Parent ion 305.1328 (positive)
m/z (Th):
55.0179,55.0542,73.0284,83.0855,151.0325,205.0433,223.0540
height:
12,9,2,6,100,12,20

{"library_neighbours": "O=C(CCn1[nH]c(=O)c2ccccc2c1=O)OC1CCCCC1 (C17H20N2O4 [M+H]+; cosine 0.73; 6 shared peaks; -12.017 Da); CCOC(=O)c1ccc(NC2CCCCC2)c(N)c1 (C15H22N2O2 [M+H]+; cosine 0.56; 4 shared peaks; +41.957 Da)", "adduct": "[M+H]+", "formula": "C16H20N2O2S", "precursor_ion": "C16H21N2O2S+", "fragments": "223.0540 C10H11N2O2S+; 205.0433 C10H9N2OS+; 151.0325 C7H7N2S+; 55.0542 C4H7+; 55.0179 C3H3O+", "smiles": "O=C(O)CCSc1nc2ccccc2n1C1CCCCC1", "instrument": "Orbitrap ID-X", "collision_energy": "45% (normalized)"}
